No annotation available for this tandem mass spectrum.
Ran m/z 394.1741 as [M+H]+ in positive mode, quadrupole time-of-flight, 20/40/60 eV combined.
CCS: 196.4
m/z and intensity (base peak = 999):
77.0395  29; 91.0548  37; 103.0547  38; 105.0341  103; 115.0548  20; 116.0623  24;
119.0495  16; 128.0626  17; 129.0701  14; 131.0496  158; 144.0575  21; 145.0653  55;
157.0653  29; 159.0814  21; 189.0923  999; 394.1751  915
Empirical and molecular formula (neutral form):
C20H22F3N3O2
Putative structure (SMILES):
Cc1cc2n(n1)C(C(F)(F)F)CCN2C(=O)c1ccc(C2CCCOC2)cc1
